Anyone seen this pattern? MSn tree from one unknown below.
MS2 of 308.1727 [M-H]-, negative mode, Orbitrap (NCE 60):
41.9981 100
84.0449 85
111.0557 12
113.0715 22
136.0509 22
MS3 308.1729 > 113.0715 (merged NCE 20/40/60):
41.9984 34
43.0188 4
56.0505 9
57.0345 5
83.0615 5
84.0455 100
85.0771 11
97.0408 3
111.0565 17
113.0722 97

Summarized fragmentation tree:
C14H22N5O3- -(C9H13N3O2)-> C5H9N2O-
formula	C14H23N5O3
smiles	COCCn1nc(C)c(NC(=O)N2CCNC(=O)C2C)c1C
